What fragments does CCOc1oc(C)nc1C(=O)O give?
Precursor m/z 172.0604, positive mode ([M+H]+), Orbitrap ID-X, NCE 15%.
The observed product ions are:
+++, 30-100%: 144.029 [C5H6NO4+] / 126.018 [C5H4NO3+]
++, 5-30%: 154.050 [C7H8NO3+] / 172.060 [C7H10NO4+] / 102.055 / 43.018 [C2H3O+]
